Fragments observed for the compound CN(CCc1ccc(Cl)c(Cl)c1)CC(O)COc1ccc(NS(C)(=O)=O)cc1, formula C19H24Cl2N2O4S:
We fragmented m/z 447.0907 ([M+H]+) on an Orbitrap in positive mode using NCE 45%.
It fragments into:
above 30% of base peak at m/z 172.9919 / 216.0343.
5-30% at m/z 44.0493 / 84.0805 / 102.0910 / 137.0150 / 146.0598 / 188.0028 / 202.0185 / 242.0501 / 260.0605.
below 5% at m/z 244.0655.
